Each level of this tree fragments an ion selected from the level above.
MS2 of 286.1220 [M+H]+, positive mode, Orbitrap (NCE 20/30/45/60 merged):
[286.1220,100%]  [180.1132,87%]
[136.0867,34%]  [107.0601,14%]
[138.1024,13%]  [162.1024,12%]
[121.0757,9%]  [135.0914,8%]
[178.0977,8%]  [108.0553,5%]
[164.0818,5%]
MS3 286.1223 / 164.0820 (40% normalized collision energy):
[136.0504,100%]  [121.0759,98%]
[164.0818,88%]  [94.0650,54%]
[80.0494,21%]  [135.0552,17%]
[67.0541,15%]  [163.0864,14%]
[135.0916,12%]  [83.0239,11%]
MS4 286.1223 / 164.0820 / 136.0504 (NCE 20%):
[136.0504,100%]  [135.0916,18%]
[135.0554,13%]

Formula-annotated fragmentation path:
C12H20N3O3S+, minus C4H10O2S gives C8H10N3O+, minus C2H4 gives C6H6N3O+
Formula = C12H19N3O3S
Smiles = CC(C)S(=O)(=O)CC(=O)Nc1c2c(nn1C)CCC2
